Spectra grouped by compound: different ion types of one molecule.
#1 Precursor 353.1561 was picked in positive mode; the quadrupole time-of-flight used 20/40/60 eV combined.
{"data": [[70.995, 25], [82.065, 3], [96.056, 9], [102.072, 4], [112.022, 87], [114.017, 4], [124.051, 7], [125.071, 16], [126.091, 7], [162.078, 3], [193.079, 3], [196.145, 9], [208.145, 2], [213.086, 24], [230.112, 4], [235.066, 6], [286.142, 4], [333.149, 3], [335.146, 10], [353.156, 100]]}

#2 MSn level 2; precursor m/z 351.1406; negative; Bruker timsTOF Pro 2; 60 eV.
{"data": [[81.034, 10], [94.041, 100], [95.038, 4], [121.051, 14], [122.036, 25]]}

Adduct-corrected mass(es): 352.1488 from 353.1561 as [M+H]+; 352.1479 from 351.1406 as [M-H]-.
Formula	C15H21FN6OS
Fragments	from the [M-H]- precursor, 122.036 C5H4N3O-; 121.051 C5H5N4-; 94.041 C4H4N3-; 81.034 C5H5O-
Smiles	Cc1nc(CN2CC(F)CC2CNC(=O)CCc2nnc[nH]2)cs1
